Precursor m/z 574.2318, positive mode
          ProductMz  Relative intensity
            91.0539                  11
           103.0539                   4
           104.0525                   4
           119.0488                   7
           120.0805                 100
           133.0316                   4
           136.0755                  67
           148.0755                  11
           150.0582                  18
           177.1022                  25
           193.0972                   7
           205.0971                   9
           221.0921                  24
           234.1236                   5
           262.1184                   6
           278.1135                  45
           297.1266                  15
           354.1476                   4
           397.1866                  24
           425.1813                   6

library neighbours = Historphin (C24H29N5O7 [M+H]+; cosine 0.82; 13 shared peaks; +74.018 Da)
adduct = [M+H]+
candidate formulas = C27H35N5O7S (-2.1 ppm), C16H40N5O15P (-2.3 ppm), C19H34ClF6N7O4 (-3.4 ppm), C24H36FN5O8S (-4.1 ppm); 252 CHNOPSFCl formulas within 5 ppm
formula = C27H35N5O7S
fragments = 278.1135 C13H16N3O4+, 136.0755 C8H10NO+, 120.0805 C8H10N+
class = Carboxylic acids and derivatives / Amino acids, peptides, and analogues
np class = Amino acids and Peptides > Small peptides > Tripeptides
groups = carboxylic acid; amide; phenol; primary amine; thioether; benzene ring
smiles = c1cc(O)ccc1CC(N)C(=O)NCC(=O)NCC(=O)NC(Cc1ccccc1)C(=O)NC(CCSC)C(=O)O
name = MET-enkephalin
reported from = Mytilus edulis
instrument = Orbitrap ID-X
collision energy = merged NCE 20/30/60
